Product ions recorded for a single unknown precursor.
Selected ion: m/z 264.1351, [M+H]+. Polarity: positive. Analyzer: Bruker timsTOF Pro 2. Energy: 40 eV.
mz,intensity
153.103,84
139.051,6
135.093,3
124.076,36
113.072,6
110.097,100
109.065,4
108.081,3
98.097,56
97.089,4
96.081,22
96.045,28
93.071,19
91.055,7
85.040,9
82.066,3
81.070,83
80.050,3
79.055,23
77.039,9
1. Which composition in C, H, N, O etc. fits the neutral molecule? C13H17N3O3
2. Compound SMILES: Cc1cc(CN2C(=O)NC3(CCCCC3)C2=O)no1
